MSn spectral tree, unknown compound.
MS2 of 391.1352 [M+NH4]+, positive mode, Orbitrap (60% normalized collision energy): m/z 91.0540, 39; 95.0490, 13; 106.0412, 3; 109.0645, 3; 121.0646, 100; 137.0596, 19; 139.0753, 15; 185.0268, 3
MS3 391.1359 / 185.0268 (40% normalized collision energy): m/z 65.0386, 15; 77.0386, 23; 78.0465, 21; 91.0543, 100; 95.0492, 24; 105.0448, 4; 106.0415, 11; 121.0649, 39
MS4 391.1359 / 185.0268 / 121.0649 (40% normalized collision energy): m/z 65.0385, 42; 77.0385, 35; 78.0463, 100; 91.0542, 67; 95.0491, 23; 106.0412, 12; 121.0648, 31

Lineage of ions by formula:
C16H27N2O5S2+, minus C8H18N2O2S gives C8H9O3S+, minus O2S gives C8H9O+
Formula	C16H23NO5S2
Smiles	COc1ccc(S(=O)(=O)N2CCCC3(CCS(=O)(=O)C3)C2)c(C)c1
